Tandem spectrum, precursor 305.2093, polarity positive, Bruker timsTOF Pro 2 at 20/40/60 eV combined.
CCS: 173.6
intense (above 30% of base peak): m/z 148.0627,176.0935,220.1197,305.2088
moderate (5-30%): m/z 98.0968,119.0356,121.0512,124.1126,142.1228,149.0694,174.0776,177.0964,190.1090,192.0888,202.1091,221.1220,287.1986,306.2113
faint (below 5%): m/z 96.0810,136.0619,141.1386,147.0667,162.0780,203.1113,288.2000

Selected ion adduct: [M+H]+
Proposed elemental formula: C15H24N6O
Annotated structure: CCn1cnc2c(NCC(O)CN3CCCCC3)ncnc21
